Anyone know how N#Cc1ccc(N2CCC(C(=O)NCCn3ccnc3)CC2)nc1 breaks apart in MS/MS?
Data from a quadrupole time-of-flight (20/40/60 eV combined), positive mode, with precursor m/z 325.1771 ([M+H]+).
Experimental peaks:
93.0576 6
112.0762 9
132.0563 12
138.0920 12
181.0641 5
184.0875 6
195.0798 4
196.0874 22
212.1064 6
213.1142 9
257.1406 100
325.1778 18
CCS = 172.2
